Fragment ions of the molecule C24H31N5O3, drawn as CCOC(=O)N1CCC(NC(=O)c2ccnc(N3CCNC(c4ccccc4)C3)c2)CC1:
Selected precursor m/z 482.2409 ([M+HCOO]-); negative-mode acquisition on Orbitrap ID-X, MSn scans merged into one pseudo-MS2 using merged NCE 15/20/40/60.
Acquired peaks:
183.0926 999
238.1347 512 C15H16N3-
436.2351 462 C24H30N5O3-
44.9976 221 CHO2-
132.0818 213 C9H10N-
107.0614 131 C6H7N2-
41.9983 97 CNO-
130.0661 68 C9H8N-
93.0457 56 C5H5N2-
160.0879 28 C9H10N3-
141.0669 27 C6H9N2O2-
364.2140 21 C21H26N5O-
